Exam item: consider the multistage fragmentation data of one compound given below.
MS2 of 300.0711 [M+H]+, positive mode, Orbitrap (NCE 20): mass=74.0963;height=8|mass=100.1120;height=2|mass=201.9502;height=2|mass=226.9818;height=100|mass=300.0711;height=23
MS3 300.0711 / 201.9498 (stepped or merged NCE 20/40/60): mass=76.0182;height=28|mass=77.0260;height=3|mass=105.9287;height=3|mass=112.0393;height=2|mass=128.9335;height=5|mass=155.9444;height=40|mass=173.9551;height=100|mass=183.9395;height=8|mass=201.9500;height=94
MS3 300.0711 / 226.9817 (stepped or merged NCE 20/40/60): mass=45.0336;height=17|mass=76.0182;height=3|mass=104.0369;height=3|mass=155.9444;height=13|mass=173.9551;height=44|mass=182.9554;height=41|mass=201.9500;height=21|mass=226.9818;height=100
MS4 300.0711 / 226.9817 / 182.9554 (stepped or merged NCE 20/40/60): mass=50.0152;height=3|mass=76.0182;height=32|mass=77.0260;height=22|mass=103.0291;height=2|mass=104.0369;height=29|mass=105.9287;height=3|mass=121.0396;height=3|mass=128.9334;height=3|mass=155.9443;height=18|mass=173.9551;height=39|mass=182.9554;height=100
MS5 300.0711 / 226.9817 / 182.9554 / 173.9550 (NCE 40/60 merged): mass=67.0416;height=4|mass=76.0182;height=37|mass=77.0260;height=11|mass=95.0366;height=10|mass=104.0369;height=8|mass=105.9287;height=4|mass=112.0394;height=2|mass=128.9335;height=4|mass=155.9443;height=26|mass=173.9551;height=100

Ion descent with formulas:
C12H19BrN3O+, minus C4H11N gives C8H8BrN2O+, minus C2H4O gives C6H4BrN2+
Formula: C12H18BrN3O
Smiles: CCN(CC)CCNC(=O)c1ccc(Br)cn1
